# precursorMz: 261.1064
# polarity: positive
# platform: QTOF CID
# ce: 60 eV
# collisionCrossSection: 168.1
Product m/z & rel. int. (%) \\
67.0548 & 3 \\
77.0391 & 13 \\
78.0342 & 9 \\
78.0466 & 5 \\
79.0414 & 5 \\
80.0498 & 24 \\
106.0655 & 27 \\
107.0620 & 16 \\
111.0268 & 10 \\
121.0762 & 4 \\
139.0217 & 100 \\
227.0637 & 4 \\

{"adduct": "[M+H]+", "formula": "C14H16N2OS", "groups": "amide; pyridine; thiophene", "smiles": "O=C(NC(C)c1cccnc1)c1cc(C)c(C)s1"}
